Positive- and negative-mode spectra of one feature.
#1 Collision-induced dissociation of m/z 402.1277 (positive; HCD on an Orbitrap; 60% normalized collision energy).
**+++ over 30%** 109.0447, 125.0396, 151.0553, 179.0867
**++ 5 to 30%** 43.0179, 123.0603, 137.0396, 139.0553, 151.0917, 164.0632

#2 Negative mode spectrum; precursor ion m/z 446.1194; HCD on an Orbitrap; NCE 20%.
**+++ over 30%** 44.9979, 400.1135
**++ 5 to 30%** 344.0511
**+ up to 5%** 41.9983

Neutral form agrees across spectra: 401.1204 from 402.1277 as [M+H]+, 401.1212 from 446.1194 as [M+HCOO]-.
1. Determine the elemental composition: C20H20FN3O3S
2. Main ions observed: from the [M+H]+ precursor, 179.0867 C11H12FO+, 151.0553 C9H8FO+, 137.0396 C8H6FO+, 125.0396 C7H6FO+, 109.0447 C7H6F+
3. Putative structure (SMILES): CC1(C)CC(NC(=O)CCc2nc(-c3cccs3)no2)c2ccc(F)cc2O1
